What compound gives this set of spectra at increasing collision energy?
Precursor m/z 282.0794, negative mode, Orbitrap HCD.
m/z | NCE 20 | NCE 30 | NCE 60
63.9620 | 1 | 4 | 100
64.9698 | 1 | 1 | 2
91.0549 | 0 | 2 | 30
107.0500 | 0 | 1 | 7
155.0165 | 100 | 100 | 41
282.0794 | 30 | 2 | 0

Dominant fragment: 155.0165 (C7H7O2S-) at low energy, 63.9620 (O2S-) at high energy.
Question: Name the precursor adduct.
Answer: [M-H]-
Question: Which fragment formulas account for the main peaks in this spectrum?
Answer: 155.0165 C7H7O2S-, 91.0549 C7H7-, 63.9620 O2S-
Question: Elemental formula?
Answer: C13H17NO4S
Question: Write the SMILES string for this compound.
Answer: Cc1ccc(S(=O)(=O)N2CCCCC2C(=O)O)cc1
Question: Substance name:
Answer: 1-(Toluene-4-sulfonyl)-piperidine-2-carboxylic acid
